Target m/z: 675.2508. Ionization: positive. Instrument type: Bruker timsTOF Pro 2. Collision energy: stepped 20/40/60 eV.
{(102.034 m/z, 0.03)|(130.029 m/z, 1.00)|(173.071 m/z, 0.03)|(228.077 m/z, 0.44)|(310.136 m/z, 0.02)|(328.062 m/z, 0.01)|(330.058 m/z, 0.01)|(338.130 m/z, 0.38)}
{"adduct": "[2M+H]+", "formula": "C19H16FN3O2", "precursor_ion": "C38H33F2N6O4+", "fragments": "338.130 C19H17FN3O2+, 228.077 C12H10N3O2+, 173.071 C10H9N2O+, 130.029 C8H4NO+", "smiles": "Cc1cc(F)ccc1C1C(=O)NCCN1C(=O)c1cccc(C#N)c1"}
